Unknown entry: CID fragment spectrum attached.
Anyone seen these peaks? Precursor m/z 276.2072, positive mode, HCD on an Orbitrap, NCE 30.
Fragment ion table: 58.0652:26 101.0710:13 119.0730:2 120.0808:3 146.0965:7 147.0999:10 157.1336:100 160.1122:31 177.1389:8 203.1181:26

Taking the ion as [M+H]+, the neutral mass is 276.2072 - 1.0073 = 275.1999 Da.
There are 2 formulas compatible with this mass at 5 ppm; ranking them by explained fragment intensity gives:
C16H25N3O +0.6 ppm, 96%
C13H26FN3O2 -3.6 ppm, 62%
On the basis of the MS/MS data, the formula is C16H25N3O (+0.6 ppm; 6 rings and double bonds).
Top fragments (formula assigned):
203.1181 C12H15N2O+, loss of C4H11N
177.1389 C11H17N2+, loss of C5H9NO
160.1122 C11H14N+, loss of C5H12N2O
157.1336 C8H17N2O+, loss of C8H9N
146.0965 C10H12N+, loss of C6H14N2O
101.0710 C4H9N2O+, loss of C12H17N
58.0652 C3H8N+, loss of C13H18N2O
Correct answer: c12ccccc1CCN2C(C)CNC(=O)NC(C)CC with formula C16H25N3O
